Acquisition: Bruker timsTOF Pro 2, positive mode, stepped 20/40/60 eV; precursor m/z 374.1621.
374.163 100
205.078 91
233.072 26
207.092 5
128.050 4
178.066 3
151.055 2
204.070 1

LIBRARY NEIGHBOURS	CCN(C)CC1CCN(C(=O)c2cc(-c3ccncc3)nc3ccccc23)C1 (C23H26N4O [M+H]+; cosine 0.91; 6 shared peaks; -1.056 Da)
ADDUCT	[M+H]+
FORMULA	C21H19N5O2
PRECURSOR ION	C21H20N5O2+
SMILES	O=C(c1cc(-c2cccnc2)nc2ccccc12)N1CCN2C(=O)NCC2C1
